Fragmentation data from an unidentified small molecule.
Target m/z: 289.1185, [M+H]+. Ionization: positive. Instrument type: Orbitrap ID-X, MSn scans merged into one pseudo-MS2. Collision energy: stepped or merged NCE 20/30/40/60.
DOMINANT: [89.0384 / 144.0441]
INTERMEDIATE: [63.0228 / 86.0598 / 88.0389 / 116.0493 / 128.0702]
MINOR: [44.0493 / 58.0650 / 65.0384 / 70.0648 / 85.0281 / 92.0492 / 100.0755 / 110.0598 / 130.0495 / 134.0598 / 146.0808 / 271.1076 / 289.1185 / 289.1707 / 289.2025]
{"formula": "C15H16N2O4", "groups": "carboxylic acid; amide; benzene ring; indole; morpholine", "smiles": "O=C(O)CC1CN(C(=O)c2cc3ccccc3[nH]2)CCO1"}
